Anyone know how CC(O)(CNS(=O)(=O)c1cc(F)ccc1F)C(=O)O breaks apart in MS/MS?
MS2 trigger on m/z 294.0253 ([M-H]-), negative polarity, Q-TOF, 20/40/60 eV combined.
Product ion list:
BEGIN PEAKS
77.9662,"31" = NO2S-
93.0153,"5"
108.0259,"5"
113.0217,"5" = C6H3F2-
128.0323,"20"
171.9876,"6" = C6H3FNO2S-
191.9934,"100" = C6H4F2NO2S-
294.0255,"21" = C10H10F2NO5S-
END PEAKS
